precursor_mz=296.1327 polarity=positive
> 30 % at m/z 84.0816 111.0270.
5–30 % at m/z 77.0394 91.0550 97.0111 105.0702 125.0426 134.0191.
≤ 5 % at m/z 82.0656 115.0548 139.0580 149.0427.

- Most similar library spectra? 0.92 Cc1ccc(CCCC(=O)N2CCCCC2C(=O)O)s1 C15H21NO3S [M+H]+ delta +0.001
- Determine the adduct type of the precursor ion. [M+H]+
- Give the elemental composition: C15H21NO3S
- Note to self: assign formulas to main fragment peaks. 149.0427 C9H9S+, 134.0191 C8H6S+, 125.0426 C7H9S+, 111.0270 C6H7S+, 97.0111 C5H5S+, 84.0816 C5H10N+, 82.0656 C5H8N+, 77.0394 C6H5+
- Notes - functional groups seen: carboxylic acid, amide, pyrrolidine, thiophene
- Predicted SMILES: Cc1ccc(CCCC(=O)N2CCC(C)(C(=O)O)C2)s1
- Name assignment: 3-methyl-1-[4-(5-methylthiophen-2-yl)butanoyl]pyrrolidine-3-carboxylic acid
- MS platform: Bruker timsTOF Pro 2
- Which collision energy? 60 eV
- Collision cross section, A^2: 165.6
